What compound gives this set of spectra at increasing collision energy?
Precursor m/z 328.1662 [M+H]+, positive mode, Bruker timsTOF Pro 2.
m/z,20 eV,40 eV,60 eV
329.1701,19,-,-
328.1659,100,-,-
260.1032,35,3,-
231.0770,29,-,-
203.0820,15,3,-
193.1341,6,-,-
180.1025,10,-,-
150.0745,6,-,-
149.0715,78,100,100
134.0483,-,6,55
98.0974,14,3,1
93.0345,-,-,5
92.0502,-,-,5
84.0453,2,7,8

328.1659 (C18H22N3O3+) dominates at low energy and 149.0715 (C8H9N2O+) at high energy.
{"fragments": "260.1032 C13H14N3O3+, 231.0770 C12H11N2O3+, 203.0820 C11H11N2O2+, 149.0715 C8H9N2O+, 134.0483 C7H6N2O+, 98.0974 C6H12N+", "formula": "C18H21N3O3", "smiles": "C1CCCC1N1CC(C(=O)N(C)c2nc3ccccc3o2)CC1=O", "name": "N-(1,3-benzoxazol-2-yl)-1-cyclopentyl-N-methyl-5-oxopyrrolidine-3-carboxamide"}
